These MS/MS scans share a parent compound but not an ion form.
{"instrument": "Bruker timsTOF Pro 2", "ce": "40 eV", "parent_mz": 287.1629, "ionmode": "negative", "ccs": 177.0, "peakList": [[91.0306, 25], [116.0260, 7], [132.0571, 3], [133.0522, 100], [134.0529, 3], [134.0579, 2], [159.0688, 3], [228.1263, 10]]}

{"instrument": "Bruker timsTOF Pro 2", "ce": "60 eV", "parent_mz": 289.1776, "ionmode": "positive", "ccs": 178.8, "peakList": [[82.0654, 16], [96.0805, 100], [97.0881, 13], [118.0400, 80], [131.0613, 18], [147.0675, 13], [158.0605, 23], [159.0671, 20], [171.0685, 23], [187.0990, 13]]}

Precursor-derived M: 288.1702 from 287.1629 as [M-H]-, 288.1703 from 289.1776 as [M+H]+.
{"formula": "C14H20N6O", "fragments": "from the [M+H]+ precursor, 171.0685 C9H7N4+; 147.0675 C7H7N4+; 131.0613 C8H7N2+; 96.0805 C6H10N+; 82.0654 C5H8N+", "smiles": "CNC(=O)CN1CCC(Nc2ccc(C#N)c(N)n2)CC1"}
